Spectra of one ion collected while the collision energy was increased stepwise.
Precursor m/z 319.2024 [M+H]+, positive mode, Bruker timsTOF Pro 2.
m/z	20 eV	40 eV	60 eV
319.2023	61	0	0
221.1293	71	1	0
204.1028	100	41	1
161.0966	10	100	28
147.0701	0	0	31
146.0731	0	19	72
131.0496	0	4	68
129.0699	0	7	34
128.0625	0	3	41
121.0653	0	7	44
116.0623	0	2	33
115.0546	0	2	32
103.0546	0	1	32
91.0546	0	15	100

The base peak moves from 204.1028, C12H14NO2+, at the lowest energy to 91.0546, C7H7+, at the highest.
{"formula": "C18H26N2O3", "smiles": "c12c(cccc1OC)CCN(C(=O)NC(COC)C1CC1)CC2", "name": "N-(1-cyclopropyl-2-methoxyethyl)-6-methoxy-2,3,4,5-tetrahydro-1H-3-benzazepine-3-carboxamide"}
